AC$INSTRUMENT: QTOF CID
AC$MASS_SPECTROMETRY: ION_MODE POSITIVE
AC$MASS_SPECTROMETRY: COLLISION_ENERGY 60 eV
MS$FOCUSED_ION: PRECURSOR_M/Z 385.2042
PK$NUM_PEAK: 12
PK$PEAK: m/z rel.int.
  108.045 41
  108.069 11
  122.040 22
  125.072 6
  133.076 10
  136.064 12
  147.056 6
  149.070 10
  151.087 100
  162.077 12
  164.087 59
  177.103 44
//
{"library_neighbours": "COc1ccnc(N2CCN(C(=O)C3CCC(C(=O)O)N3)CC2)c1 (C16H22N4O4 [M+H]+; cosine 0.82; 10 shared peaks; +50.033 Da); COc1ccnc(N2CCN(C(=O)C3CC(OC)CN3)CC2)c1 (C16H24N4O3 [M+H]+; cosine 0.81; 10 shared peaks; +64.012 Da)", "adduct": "[M+H]+", "formula": "C21H25FN4O2", "fragments": "177.103 C10H13N2O+; 164.087 C10H11FN+; 151.087 C8H11N2O+", "smiles": "COc1ccnc(N2CCN(C3CCCN(c4ccccc4F)C3=O)CC2)c1"}
